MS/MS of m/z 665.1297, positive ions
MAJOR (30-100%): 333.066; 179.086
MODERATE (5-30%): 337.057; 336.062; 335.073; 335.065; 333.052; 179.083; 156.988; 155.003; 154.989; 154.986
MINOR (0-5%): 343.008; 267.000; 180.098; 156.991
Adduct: [2M+H]+
Formula: C13H17ClN2O4S
Smiles: c1(O)ccc(C(=O)N2CCCN(S(C)(=O)=O)CC2)cc1Cl
Instrument: Bruker timsTOF Pro 2
Collision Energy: 40 eV
Ccs: 234.4
